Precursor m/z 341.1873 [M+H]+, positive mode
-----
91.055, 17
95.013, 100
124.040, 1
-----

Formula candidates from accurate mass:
C12H26ClFN6O2 (+3.1 ppm), C20H24N2O3 (+3.9 ppm), C18H26F2N2S (+4.5 ppm), C10H22F2N8O3 (+5.1 ppm); 40 CHNOPSFCl formulas within 10 ppm
Molecular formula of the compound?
C20H24N2O3
Which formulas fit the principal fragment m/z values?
95.013 C5H3O2+, 91.055 C7H7+
Which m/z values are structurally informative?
91.055 = benzyl/tropylium
What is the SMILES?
CC(CNC(=O)C1CCN(C(=O)c2ccco2)CC1)c1ccccc1
Which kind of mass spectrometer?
Bruker timsTOF Pro 2
Energy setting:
60 eV
CCS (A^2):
180.2
